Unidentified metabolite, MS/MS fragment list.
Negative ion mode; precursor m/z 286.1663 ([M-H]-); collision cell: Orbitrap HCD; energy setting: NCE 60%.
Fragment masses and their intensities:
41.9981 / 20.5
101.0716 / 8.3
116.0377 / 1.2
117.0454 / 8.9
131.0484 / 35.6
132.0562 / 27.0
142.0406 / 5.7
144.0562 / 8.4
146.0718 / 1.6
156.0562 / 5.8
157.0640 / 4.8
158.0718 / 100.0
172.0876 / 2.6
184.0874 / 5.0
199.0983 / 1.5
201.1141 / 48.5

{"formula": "C15H21N5O", "smiles": "CN(C)CC(=O)N1CCN(c2cccc3[nH]cnc23)CC1"}
